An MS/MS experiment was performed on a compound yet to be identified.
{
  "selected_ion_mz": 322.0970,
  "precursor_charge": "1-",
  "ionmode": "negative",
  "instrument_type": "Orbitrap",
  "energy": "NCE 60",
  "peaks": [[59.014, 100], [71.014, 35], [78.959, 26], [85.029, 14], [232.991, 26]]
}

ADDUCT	[M-H]-
FORMULA	C12H21NO7S
SMILES	CSC=CC(=O)NCCOC1OC(CO)C(O)C(O)C1O
NAME	Entadamide-a-beta-d-glucopyranoside
MAIN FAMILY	Fabaceae
